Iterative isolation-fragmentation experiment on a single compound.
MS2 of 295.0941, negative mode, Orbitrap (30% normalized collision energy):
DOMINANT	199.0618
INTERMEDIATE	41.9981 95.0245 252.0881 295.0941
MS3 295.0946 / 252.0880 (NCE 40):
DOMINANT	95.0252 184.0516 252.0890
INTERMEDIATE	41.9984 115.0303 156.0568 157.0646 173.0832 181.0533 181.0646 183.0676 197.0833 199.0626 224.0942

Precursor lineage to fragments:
C14H11N6O2-, minus CHNO gives C13H10N5O-
Which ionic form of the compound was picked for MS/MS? [M-H]-. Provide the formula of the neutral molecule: C14H12N6O2. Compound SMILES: N(C(=O)c1ccc(=O)[nH]n1)c1cccc(-c2n[nH]c(C)n2)c1.
